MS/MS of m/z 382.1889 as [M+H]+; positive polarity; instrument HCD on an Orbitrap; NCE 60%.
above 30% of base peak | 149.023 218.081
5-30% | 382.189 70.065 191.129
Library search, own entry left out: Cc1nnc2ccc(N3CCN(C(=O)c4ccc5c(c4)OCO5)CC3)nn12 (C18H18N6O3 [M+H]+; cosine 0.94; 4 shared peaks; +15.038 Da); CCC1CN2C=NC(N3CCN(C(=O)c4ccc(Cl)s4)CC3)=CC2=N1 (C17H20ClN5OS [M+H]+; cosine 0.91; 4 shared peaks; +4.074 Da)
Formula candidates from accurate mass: C10H21F6N9 (-2.1 ppm), C15H29FN3O5P (-3.3 ppm), C20H23N5O3 (+4.0 ppm); 31 CHNOPSFCl formulas within 5 ppm
Top-ranked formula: C20H23N5O3
Annotated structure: CCC1CN2C=NC(N3CCN(C(=O)c4ccc5c(c4)OCO5)CC3)=CC2=N1
